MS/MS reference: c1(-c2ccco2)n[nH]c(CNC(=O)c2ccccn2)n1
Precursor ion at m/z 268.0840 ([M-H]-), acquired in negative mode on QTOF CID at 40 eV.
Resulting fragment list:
 ProductMz        I %      label
--------------------------------
    79.019          2
    92.014          2
   106.041          4    C5H4N3-
   117.046          3    C7H5N2-
   118.028          4    C7H4NO-
   121.041        100   C6H5N2O-
   134.036         23   C6H4N3O-
   147.042         10   C7H5N3O-
   161.047          3   C7H5N4O-
   164.045          4
   268.081          2 C13H10N5O2-
